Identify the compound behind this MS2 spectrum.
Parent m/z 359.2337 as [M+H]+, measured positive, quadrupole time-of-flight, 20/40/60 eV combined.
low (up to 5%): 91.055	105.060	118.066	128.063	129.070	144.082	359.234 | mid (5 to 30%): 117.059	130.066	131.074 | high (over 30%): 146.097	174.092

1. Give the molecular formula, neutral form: C21H30N2O3
2. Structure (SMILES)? c1(C(=O)NC2CC(OCC)C23CCOCC3)cc(C2CC2)[nH]c1C1CC1
